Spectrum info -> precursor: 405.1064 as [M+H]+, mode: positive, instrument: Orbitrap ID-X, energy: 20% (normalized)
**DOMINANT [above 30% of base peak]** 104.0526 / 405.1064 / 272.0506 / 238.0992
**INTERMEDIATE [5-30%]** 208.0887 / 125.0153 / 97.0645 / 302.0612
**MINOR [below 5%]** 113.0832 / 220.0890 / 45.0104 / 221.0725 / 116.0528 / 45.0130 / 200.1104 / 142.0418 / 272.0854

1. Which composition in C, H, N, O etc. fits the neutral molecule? C17H25ClN2O3S2
2. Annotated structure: N1(C2(CNS(=O)(=O)Cc3ccccc3Cl)CCOCC2)CCSCC1
